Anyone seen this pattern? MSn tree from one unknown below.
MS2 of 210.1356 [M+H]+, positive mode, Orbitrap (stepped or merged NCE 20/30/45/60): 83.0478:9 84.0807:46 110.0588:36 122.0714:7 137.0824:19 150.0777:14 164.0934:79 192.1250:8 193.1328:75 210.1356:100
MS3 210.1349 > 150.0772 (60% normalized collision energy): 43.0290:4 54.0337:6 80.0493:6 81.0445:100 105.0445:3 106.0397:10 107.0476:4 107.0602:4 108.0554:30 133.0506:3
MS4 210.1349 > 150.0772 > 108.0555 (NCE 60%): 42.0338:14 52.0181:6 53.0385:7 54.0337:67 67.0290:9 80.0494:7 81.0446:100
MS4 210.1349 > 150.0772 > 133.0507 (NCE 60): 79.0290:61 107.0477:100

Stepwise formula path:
C9H16N5O+ -(C3H8O)-> C6H8N5+ -(CH2N2)-> C5H6N3+
C9H16N5O+ -(C3H8O)-> C6H8N5+ -(H3N)-> C6H5N4+
{"formula": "C9H15N5O", "class": "Amines", "name": "minoxidil", "smiles": "N=c1nc(N2CCCCC2)cc(N)n1O"}
